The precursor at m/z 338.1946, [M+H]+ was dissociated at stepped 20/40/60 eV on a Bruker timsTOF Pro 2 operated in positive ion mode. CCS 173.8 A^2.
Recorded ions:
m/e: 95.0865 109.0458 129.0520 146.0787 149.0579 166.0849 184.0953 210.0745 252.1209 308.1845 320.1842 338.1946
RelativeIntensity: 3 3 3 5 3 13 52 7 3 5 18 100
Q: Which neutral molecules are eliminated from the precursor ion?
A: H2O (water) to 320.1842; CH2O (formaldehyde) to 308.1845
Q: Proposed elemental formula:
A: C16H26F3NO3
Q: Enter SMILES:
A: O=C(CCCC1CCOCC1)N1CCCC(O)(C(F)(F)F)CC1
